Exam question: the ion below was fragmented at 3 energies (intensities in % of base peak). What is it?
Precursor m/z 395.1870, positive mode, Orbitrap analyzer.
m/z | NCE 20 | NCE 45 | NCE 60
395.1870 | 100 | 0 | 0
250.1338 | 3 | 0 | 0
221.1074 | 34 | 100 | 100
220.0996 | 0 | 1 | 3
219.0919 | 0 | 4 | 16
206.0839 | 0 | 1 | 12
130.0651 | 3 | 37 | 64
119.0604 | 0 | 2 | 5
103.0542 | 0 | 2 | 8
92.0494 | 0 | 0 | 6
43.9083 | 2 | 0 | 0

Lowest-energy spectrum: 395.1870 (C25H23N4O+) on top. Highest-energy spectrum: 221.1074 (C15H13N2+) on top.
adduct	[M+H]+
fragments	221.1074 C15H13N2+, 219.0919 C15H11N2+, 130.0651 C9H8N+
formula	C25H22N4O
smiles	O=C(Cn1ccc2ccccc21)NC(Cc1ccccc1)c1nc2ccccc2[nH]1
